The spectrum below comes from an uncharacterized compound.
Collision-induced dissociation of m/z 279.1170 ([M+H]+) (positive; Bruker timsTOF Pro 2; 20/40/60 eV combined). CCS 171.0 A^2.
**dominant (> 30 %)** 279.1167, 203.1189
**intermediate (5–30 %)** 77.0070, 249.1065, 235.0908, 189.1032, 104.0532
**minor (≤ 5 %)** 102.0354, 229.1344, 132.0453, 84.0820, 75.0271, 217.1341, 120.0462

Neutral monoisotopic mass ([M+H]+): 279.1170 - 1.0073 = 278.1097 Da
For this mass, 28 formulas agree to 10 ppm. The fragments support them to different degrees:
C14H18N2O2S +3.0 ppm, 77%
C11H17ClF2N4 -4.5 ppm, 51%
C9H19ClN6S +6.0 ppm, 65%
C7H15FN8OS +8.5 ppm, 60%
Peak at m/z 249.1065: consistent with C13H17N2OS+ from C14H18N2O2S, impossible for C9H19ClN6S.
The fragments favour C14H18N2O2S (+3.0 ppm; RDBE 7).
Here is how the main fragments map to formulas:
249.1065 C13H17N2OS+, loss of formaldehyde (CH2O)
235.0908 C12H15N2OS+, loss of C2H4O
203.1189 C12H15N2O+, loss of C2H4OS
189.1032 C11H13N2O+, loss of C3H6OS
77.0070 C2H5OS+, loss of C12H14N2O
Assigned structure C1CS(=O)CCN1CCCOc1ccc(C#N)cc1; molecular formula C14H18N2O2S.
